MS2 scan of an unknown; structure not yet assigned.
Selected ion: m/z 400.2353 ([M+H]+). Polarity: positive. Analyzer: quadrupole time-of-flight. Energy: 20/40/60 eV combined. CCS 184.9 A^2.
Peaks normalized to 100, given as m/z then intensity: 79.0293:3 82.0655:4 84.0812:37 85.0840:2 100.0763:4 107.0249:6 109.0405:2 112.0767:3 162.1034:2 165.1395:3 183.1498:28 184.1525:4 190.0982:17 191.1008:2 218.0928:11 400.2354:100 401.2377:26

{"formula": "C21H29N5O3", "smiles": "C(=O)(C1CCN(c2oc(C)nc2C#N)CC1)N1CCCC(N2CCCCC2=O)C1"}
